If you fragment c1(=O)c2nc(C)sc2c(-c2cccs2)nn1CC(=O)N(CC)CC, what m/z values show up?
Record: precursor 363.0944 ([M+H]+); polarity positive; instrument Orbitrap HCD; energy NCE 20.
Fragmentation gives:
# Tall (over 30%)
262.0101 / 290.0053
# Medium (5 to 30%)
74.0962
